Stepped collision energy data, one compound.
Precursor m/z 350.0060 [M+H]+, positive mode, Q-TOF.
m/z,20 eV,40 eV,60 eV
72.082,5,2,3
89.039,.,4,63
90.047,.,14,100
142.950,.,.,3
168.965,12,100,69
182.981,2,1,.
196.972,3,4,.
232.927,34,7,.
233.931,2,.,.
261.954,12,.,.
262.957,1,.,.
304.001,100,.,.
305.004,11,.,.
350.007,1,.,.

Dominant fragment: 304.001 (C11H15BrNO2S+) at low energy, 90.047 (C7H6+) at high energy.
{"formula": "C12H16BrNO4S", "smiles": "N(CCC)(CC(=O)O)S(=O)(=O)c1cccc(C)c1Br"}
